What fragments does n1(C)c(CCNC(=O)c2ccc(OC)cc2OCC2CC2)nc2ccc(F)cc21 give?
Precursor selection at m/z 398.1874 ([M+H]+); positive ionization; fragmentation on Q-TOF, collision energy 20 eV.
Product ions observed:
- major, over 30%: 205.0864 [C12H13O3+],398.1882 [C22H25FN3O3+]
- moderate, 5 to 30%: 151.0398 [C8H7O3+],177.0834 [C10H10FN2+],220.0885 [C11H11FN3O+],248.1558,326.1295 [C18H17FN3O2+],344.1411 [C18H19FN3O3+]
- minor, up to 5%: 163.0396 [C9H7O3+],194.1093 [C10H13FN3+],222.1128 [C12H16NO3+],231.1293
Collision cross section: 200.6
